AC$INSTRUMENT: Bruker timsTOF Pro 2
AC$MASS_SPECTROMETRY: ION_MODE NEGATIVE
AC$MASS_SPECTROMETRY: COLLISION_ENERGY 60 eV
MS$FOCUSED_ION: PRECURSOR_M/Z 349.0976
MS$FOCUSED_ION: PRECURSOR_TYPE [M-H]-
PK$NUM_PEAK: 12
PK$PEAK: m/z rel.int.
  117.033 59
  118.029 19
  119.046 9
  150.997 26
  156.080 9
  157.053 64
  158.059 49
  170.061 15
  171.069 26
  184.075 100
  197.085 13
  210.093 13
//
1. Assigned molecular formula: C17H19ClN2O4
2. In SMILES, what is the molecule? CNC(=O)C1CCC(C(=O)O)N(Cc2c(Cl)oc3ccccc23)C1
